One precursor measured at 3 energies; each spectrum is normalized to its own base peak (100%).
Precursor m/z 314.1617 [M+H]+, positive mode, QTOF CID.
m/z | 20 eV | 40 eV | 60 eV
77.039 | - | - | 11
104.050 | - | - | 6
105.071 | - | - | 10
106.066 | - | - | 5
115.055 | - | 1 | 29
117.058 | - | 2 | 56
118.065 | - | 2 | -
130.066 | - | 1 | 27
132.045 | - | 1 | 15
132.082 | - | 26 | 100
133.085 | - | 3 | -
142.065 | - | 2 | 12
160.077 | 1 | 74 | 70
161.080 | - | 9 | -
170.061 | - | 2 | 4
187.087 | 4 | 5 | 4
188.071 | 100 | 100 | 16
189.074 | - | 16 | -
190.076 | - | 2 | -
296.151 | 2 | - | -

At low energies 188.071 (C11H10NO2+) dominates the spectrum; 132.082 (C9H10N+) does so at high energies.
1. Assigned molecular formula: C16H19N5O2
2. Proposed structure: Cc1nnc(C(C)NC(=O)c2ccccc2N2CCCC2=O)[nH]1
